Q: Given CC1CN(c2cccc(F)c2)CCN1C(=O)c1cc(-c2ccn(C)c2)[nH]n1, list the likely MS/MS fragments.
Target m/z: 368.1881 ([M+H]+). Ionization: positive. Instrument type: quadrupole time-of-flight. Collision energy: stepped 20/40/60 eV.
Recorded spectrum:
low, ≤ 5 % at m/z 311.130,195.130,173.083,94.065,91.054.
mid, 5–30 % at m/z 217.109,119.061,117.058.
high, > 30 % at m/z 368.189,174.067,118.066.
Ion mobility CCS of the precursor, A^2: 195.3
